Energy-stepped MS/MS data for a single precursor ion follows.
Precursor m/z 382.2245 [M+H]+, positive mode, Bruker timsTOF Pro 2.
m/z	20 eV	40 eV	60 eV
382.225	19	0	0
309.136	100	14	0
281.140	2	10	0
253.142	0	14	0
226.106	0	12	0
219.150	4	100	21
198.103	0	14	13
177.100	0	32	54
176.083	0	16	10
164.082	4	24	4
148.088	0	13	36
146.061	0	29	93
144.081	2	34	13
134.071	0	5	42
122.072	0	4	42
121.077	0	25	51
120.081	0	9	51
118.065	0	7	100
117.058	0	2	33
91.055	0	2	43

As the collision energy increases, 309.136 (C17H17N4O2+) gives way to 118.065 (C8H8N+) as the dominant ion.
FRAGMENTS: 309.136 C17H17N4O2+, 219.150 C13H19N2O+, 198.103 C12H12N3+, 176.083 C9H10N3O+, 164.082 C8H10N3O+, 148.088 C8H10N3+, 146.061 C9H8NO+, 144.081 C10H10N+
FORMULA: C21H27N5O2
SMILES: c1cc(C)c(C(=O)N(C)C(C)C)cc1NCc1cc(-c2cnn(C)c2C)no1
